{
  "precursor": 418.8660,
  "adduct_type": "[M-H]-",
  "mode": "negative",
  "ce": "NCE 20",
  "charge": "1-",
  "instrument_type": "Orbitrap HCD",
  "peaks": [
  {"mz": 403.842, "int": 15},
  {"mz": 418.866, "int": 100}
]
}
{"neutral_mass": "419.8730", "formula": "C12H9BrN2O2S4", "precursor_ion": "C12H8BrN2O2S4-", "fragments": "403.842 C11H5BrN2O2S4-", "groups": "aniline nitrogen; sulfonamide; thioether; benzene ring; thiophene; thiazole; aryl bromide", "name": "Cyto6H6", "smiles": "CSc1nc2ccc(NS(=O)(=O)c3ccc(Br)s3)cc2s1"}
